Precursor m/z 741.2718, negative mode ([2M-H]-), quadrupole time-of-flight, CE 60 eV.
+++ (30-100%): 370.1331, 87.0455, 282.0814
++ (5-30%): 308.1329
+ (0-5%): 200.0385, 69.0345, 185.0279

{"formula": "C17H25NO6S", "fragments": "370.1331 C17H24NO6S-, 308.1329 C16H22NO3S-, 282.0814 C13H16NO4S-, 200.0385 C8H10NO3S-, 87.0455 C4H7O2-", "name": "2-{4-hydroxy-1-[3-(methoxymethyl)benzenesulfonyl]piperidin-4-yl}-2-methylpropanoic acid", "smiles": "COCc1cccc(S(=O)(=O)N2CCC(O)(C(C)(C)C(=O)O)CC2)c1"}
